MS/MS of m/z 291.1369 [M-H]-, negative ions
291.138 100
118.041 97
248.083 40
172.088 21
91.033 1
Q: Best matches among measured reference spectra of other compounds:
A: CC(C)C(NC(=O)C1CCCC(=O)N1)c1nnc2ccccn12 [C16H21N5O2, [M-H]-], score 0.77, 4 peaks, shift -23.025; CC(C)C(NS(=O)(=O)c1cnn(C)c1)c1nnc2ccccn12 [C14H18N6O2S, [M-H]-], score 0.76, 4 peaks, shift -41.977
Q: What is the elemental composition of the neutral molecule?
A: C16H16N6
Q: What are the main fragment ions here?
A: 248.083 C13H8N6-; 172.088 C10H10N3-; 118.041 C6H4N3-
Q: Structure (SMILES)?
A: CC(C)C(Nc1ccc(C#N)cn1)c1nnc2ccccn12
Q: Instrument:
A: Bruker timsTOF Pro 2
Q: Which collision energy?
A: 20 eV
Q: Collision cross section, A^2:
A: 171.1
